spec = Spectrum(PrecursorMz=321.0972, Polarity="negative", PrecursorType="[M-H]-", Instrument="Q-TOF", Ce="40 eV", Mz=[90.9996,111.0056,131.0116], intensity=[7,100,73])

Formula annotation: C15H13F3N4O. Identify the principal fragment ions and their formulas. 131.0116 C6H2F3-, 111.0056 C6HF2-. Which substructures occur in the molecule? amide; benzene ring; pyrrolidine; pyrimidine; aryl fluoride. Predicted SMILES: O=C(Nc1cncnc1N1CCCC1)c1cc(F)c(F)cc1F. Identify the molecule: 2,4,5-trifluoro-N-[4-(pyrrolidin-1-yl)pyrimidin-5-yl]benzamide.
